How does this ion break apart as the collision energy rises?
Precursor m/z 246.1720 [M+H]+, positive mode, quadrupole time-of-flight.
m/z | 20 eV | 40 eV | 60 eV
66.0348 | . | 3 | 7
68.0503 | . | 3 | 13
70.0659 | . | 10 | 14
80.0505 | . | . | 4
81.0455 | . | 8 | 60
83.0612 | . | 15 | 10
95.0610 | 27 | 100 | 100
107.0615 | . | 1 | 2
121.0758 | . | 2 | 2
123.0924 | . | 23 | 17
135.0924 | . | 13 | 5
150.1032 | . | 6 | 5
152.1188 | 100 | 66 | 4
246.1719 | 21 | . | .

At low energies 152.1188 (C8H14N3+) dominates the spectrum; 95.0610 (C5H7N2+) does so at high energies.
Fragments: 152.1188 C8H14N3+, 135.0924 C8H11N2+, 123.0924 C7H11N2+, 95.0610 C5H7N2+, 83.0612 C4H7N2+, 81.0455 C4H5N2+, 70.0659 C4H8N+, 68.0503 C4H6N+
Formula: C13H19N5
Smiles: C1CC(c2ccn[nH]2)CN(Cc2c[nH]nc2C)C1
